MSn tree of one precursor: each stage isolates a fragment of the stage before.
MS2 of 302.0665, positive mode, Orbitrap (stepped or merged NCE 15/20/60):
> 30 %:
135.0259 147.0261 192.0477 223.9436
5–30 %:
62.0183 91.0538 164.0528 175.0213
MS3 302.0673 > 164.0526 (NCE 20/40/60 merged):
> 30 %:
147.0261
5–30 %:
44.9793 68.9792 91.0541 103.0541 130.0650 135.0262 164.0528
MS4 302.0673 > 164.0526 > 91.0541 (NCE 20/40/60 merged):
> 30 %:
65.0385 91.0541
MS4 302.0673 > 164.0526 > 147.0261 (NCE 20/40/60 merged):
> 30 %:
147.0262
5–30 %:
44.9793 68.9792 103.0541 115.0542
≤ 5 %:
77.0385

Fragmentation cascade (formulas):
C16H16NOS2+ -(C7H6OS)-> C9H10NS+ -(H3N)-> C9H7S+
Q: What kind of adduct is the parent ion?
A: [M+H]+
Q: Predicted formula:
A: C16H15NOS2
Q: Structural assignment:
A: O=C1NCCC1(Sc1ccccc1)Sc1ccccc1
